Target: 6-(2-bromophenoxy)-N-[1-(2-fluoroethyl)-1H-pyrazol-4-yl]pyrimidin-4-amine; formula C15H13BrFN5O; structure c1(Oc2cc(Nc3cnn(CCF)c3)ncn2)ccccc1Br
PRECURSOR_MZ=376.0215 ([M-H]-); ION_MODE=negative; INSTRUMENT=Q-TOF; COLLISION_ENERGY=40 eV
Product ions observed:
m/z | intensidad
:-: | :-:
78.918 | 100
147.033 | 10
151.021 | 12
194.956 | 26
195.096 | 9
CCS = 195.8
